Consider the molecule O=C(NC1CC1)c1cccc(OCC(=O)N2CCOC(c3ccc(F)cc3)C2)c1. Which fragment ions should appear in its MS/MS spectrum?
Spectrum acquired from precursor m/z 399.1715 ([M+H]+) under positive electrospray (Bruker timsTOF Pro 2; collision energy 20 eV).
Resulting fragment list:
164.088:14 204.066:43 261.124:97 314.120:24 324.104:9 342.114:100 381.162:10 399.172:70
CCS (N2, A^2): 197.9
